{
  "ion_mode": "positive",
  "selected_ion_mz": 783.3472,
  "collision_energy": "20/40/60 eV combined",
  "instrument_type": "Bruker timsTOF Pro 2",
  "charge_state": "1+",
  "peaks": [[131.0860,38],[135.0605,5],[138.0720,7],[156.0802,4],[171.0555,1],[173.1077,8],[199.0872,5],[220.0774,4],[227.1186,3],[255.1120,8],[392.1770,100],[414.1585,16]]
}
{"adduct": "[2M+H]+", "formula": "C23H22FN3O2", "fragments": "392.1770 C23H23FN3O2+; 173.1077 C11H13N2+; 131.0860 C10H11+", "smiles": "c1ccc2c(c1)C(c1noc(C3CC(=O)N(C)C3c3ccc(F)cc3)n1)CCC2"}
